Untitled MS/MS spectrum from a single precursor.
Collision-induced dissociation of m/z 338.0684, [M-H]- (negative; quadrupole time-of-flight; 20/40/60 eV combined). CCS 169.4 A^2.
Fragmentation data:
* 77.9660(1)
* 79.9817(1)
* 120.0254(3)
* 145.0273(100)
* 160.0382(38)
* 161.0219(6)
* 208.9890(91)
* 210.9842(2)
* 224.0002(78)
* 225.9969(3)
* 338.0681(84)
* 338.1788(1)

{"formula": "C13H16F3NO4S", "groups": "carboxylic acid, sulfonamide, benzene ring, trifluoromethyl", "smiles": "C(C)(C)CC(NS(=O)(=O)c1cccc(C(F)(F)F)c1)C(=O)O"}
